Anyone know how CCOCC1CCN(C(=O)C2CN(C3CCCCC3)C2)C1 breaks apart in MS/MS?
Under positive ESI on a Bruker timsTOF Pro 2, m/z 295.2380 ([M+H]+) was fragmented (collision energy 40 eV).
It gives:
mz: [82.066,83.086,84.081,96.081,99.081,110.097,112.076,112.112,128.071,128.107,130.123,138.092,142.123,156.102,184.134,213.161]
h: [0.02,0.07,0.39,0.02,0.03,0.04,0.03,0.21,0.05,0.03,0.51,0.18,0.06,0.04,1.00,0.03]
ann: ["C5H8N+","C6H11+","C5H10N+","C6H10N+","C6H11O+","C7H12N+","C6H10NO+","C7H14N+","C6H10NO2+","C7H14NO+","C7H16NO+","C8H12NO+","C8H16NO+","C8H14NO2+","C10H18NO2+","C11H21N2O2+"]
CCS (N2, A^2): 177.9
